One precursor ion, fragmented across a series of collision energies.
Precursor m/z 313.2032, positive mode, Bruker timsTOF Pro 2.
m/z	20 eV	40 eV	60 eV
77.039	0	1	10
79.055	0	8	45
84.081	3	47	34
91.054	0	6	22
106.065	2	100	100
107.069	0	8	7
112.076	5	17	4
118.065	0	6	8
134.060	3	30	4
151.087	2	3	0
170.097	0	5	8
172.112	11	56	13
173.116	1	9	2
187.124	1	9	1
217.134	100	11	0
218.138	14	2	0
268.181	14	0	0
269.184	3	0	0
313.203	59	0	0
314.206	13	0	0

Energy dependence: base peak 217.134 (C13H17N2O+) at low CE -> 106.065 (C7H8N+) at high CE.
How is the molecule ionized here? [M+H]+. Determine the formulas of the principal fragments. 268.181 C17H22N3+; 217.134 C13H17N2O+; 172.112 C12H14N+; 134.060 C8H8NO+; 112.076 C6H10NO+; 106.065 C7H8N+; 91.054 C7H7+; 84.081 C5H10N+. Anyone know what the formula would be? C18H24N4O. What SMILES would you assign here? Cc1cc(C)n(CC2CCCN2C(C(N)=O)c2ccccc2)n1.
